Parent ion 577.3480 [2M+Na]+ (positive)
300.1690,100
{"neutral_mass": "277.1790", "formula": "C15H23N3O2", "instrument": "Bruker timsTOF Pro 2", "collision_energy": "stepped 20/40/60 eV", "ccs": "238.1"}
